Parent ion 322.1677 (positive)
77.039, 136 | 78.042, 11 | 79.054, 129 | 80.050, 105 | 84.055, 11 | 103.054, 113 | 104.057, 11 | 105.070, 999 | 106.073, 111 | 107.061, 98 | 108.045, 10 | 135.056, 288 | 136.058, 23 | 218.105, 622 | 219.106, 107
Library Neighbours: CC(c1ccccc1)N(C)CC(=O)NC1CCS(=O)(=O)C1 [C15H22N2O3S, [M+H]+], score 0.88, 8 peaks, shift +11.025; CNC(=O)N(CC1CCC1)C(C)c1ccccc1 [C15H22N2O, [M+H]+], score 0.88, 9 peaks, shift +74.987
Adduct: [M+H]+
Neutral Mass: 321.1590
Formula: C18H19N5O
Fragments: 218.105 C10H12N5O+; 135.056 C7H7N2O+; 105.070 C8H9+
Smiles: CC(c1ccccc1)n1cc(NC(=O)c2c[nH]nc2C2CC2)cn1
Instrument: Bruker timsTOF Pro 2
Collision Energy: stepped 20/40/60 eV
Ccs: 184.7
